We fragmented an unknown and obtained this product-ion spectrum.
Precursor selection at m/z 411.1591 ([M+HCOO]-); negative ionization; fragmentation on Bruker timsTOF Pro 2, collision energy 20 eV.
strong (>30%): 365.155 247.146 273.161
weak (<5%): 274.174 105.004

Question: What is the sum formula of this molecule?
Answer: C18H26N2O4S
Question: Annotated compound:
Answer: 3-(2,4-dimethylphenyl)-N-[1-(1,1-dioxo-1lambda6-thiomorpholin-4-yl)-1-oxopropan-2-yl]propanamide
Question: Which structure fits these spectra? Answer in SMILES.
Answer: Cc1ccc(CCC(=O)NC(C)C(=O)N2CCS(=O)(=O)CC2)c(C)c1
